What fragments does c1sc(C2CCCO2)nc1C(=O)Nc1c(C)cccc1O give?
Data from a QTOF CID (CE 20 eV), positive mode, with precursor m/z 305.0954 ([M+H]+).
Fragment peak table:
strong (>30%): 182.0274 287.0850 305.0957
medium (5-30%): 184.0245
weak (<5%): 269.0749
Ion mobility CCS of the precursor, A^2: 169.2
